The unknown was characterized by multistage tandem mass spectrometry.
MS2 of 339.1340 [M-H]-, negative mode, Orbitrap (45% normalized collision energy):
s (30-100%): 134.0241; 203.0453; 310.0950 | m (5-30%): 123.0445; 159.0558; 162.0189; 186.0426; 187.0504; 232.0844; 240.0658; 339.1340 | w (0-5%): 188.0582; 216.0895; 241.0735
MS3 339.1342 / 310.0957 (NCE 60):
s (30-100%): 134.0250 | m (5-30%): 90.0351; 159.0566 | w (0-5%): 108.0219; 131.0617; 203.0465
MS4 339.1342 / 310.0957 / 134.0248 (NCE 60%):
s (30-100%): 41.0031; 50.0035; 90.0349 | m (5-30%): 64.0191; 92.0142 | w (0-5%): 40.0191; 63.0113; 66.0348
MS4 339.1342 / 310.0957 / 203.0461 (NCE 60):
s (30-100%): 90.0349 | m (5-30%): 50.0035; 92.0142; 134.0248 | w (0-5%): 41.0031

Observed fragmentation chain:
C19H19N2O4-, minus C2H5 gives C17H14N2O4-, minus C7H7O gives C10H7N2O3-
Best-fit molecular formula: C19H20N2O4
Annotation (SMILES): CCOc1ccc(-c2n[nH]c(C)c2Oc2cccc(OC)c2)c(O)c1
